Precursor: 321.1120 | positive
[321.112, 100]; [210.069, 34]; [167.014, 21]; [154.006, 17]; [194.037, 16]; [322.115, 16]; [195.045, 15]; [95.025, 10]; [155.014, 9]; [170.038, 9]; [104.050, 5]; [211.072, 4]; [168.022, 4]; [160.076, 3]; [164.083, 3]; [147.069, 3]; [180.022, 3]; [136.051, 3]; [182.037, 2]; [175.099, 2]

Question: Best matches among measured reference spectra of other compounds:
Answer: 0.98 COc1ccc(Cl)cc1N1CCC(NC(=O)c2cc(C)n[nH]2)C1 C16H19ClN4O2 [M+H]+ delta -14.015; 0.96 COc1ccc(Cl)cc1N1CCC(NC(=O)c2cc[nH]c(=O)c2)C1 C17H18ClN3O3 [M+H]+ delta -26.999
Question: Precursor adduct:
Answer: [M+H]+
Question: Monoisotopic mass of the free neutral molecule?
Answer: 320.1040
Question: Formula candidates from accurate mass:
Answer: C15H17ClN4O2 (+2.2 ppm), C13H22ClN2O3P (-2.9 ppm), C14H22Cl2N2O2 (-3.5 ppm), C18H13FN4O (-8.2 ppm), C12H18ClF5N2 (-9.8 ppm); 70 CHNOPSFCl formulas within 10 ppm
Question: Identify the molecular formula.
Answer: C15H17ClN4O2
Question: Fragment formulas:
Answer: 210.069 C11H13ClNO+; 194.037 C10H9ClNO+; 154.006 C7H5ClNO+
Question: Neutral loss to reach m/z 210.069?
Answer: C4H5N3O
Question: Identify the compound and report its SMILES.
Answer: c1(N2CCC(NC(=O)c3cc[nH]n3)C2)cc(Cl)ccc1OC
Question: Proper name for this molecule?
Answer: N-[1-(5-chloro-2-methoxyphenyl)pyrrolidin-3-yl]-1H-pyrazole-3-carboxamide
Question: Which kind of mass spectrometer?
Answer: Bruker timsTOF Pro 2
Question: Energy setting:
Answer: stepped 20/40/60 eV
Question: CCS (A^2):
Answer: 173.7
